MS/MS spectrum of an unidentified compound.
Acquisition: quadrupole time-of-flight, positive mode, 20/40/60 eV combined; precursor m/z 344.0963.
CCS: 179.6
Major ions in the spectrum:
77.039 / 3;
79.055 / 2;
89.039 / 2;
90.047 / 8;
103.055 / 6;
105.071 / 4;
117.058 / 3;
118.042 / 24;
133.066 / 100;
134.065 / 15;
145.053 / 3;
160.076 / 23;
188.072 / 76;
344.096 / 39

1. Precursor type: [M+H]+
2. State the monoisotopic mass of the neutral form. 343.0878
3. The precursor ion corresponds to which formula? C18H18NO4S+
4. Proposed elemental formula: C18H17NO4S
5. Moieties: sulfone, methoxy, benzene ring
6. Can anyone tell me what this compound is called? 2-(4-methoxyphenyl)-4-[(4-methylbenzenesulfonyl)methyl]-1,3-oxazole
7. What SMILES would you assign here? C(c1coc(-c2ccc(OC)cc2)n1)S(=O)(=O)c1ccc(C)cc1
